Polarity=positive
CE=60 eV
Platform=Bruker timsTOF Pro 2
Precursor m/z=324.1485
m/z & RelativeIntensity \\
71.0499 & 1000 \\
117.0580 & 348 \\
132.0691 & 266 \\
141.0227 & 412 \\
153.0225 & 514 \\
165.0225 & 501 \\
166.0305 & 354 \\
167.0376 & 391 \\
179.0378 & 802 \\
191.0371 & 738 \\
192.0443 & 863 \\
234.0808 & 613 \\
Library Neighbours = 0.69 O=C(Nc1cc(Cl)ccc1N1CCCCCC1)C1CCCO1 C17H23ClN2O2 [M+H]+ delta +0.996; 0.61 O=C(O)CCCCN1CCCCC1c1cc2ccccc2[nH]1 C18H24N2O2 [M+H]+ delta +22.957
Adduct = [M+H]+
Candidate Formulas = C8H20F3N5O5 (-1.3 ppm), C16H22ClN3O2 (+3.6 ppm), C12H20F3N5S (+6.4 ppm); 35 CHNOPSFCl formulas within 10 ppm
Formula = C16H22ClN3O2
Smiles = CN1CCN(c2ccc(Cl)cc2NC(=O)C2CCCO2)CC1
